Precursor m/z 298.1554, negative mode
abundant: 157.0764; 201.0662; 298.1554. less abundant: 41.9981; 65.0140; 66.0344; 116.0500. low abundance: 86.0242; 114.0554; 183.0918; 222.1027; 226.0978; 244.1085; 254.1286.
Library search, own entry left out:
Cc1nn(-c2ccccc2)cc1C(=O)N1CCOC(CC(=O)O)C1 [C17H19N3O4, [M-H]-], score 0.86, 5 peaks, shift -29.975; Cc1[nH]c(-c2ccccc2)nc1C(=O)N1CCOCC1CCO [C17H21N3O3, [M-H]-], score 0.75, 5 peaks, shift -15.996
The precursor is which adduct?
[M-H]-
Candidate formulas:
C12H21F4N3O (+2.0 ppm), C17H21N3O2 (-2.3 ppm), C10H18FN9O (+2.8 ppm), C9H23ClFN7O (-3.3 ppm), C10H21N9S (-4.6 ppm); 11 CHNOPSFCl formulas within 5 ppm
Deduce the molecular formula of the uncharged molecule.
C17H21N3O2
SMILES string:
CCC1CN(C(=O)c2cc(Cc3ccccc3)[nH]n2)CCO1
MS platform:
Orbitrap ID-X
Which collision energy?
NCE 30%
